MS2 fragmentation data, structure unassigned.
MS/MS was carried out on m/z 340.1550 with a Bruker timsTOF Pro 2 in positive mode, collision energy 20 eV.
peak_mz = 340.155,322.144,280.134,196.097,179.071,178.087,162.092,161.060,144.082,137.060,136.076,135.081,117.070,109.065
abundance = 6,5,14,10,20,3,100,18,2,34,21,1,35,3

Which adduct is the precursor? [M+H]+. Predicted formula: C20H21NO4. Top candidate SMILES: COc1cccc(C(CC(=O)O)NC(=O)C2CCc3ccccc32)c1.
